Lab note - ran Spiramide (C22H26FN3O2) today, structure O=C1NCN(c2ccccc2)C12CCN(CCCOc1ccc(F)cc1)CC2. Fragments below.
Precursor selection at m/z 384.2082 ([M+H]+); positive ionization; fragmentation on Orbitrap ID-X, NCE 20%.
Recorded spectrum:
98.060;59 "C5H8NO+"
106.065;10 "C7H8N+"
112.076;2 "C6H10NO+"
138.091;4 "C8H12NO+"
141.102;26 "C7H13N2O+"
250.124;15 "C14H17FNO2+"
279.151;100 "C15H20FN2O2+"
384.208;49 "C22H27FN3O2+"
